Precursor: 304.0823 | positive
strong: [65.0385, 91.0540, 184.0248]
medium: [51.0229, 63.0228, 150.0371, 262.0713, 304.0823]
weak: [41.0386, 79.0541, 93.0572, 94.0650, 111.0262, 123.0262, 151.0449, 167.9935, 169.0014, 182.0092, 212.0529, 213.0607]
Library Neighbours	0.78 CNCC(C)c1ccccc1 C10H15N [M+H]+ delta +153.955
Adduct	[M+H]+
Neutral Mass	303.0752
Formula	C16H17NOS2
Smiles	CSc1cc(C)n(Cc2ccccc2)c(=S)c1C(C)=O
Instrument	Orbitrap ID-X, MSn scans merged into one pseudo-MS2
Collision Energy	merged NCE 20/30/40/60
